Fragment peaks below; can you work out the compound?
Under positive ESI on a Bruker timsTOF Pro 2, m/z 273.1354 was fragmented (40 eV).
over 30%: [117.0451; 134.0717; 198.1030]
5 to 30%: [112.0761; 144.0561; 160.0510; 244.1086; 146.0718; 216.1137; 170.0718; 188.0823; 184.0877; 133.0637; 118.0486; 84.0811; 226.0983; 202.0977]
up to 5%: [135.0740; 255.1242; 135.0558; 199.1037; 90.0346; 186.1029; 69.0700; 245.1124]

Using [M+H]+, the arithmetic 273.1354 - 1.0073 gives 272.1281 Da for M.
Filtering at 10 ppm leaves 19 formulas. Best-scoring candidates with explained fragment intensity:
C11H17FN4O3 -1.3 ppm, 33%
C6H18ClFN8O +1.9 ppm, 40%
C14H16N4O2 +2.9 ppm, 97%
C9H17ClN8 +6.1 ppm, 40%
C11H20N4O2S -9.5 ppm, 34%
m/z 198.1030 is explained by C14H16N4O2 as C12H12N3+; no subformula of C9H17ClN8 matches it.
Consensus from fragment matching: C14H16N4O2 (+2.9 ppm error, RDBE 9).
Which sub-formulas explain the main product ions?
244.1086 C13H14N3O2+, loss of CH3N
198.1030 C12H12N3+, loss of C2H5NO2
160.0510 C8H6N3O+, loss of C6H11NO
144.0561 C8H6N3+, loss of C6H11NO2
134.0717 C7H8N3+, loss of C7H9NO2
117.0451 C7H5N2+, loss of C7H12N2O2
112.0761 C6H10NO+, loss of C8H7N3O
Structural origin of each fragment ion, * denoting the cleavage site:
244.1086 *C(=O)CCC(*)(C)C(=O)Nc1cc2cc[nH]c2cn1
160.0510 *C(=O)Nc1cc2cc[nH]c2cn1
134.0717 *Nc1cc2cc[nH]c2cn1
117.0451 *c1cc2cc[nH]c2cn1
Confirmed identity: 3-methyl-6-oxo-N-{1H-pyrrolo[2,3-c]pyridin-5-yl}piperidine-3-carboxamide, C14H16N4O2, [nH]1ccc2cc(NC(=O)C3(C)CCC(=O)NC3)ncc12
Exact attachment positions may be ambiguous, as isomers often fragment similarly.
